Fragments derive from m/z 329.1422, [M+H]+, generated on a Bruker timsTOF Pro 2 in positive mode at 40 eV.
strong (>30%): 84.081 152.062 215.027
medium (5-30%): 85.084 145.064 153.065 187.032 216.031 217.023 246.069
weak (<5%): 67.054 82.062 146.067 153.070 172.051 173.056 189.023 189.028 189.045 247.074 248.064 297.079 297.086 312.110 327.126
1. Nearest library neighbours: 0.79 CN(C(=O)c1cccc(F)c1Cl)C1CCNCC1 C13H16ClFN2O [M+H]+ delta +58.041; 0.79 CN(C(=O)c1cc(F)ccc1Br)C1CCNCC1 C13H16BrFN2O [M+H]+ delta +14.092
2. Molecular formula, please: C19H21ClN2O
3. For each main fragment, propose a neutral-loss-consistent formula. 246.069 C14H13ClNO+; 215.027 C13H8ClO+; 187.032 C12H8Cl+; 152.062 C12H8+; 84.081 C5H10N+
4. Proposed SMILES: CN(C(=O)c1cc(-c2ccccc2)ccc1Cl)C1CCNCC1
